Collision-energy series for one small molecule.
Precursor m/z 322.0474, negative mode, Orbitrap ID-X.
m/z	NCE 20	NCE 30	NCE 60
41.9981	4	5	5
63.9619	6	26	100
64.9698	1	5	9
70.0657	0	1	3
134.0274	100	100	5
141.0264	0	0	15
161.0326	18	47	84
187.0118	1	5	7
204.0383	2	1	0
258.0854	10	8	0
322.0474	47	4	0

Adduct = [M-H]-
Formula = C11H12F3N3O3S
Smiles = O=C(Nc1ccc(C(F)(F)F)nc1)N1CCS(=O)(=O)CC1
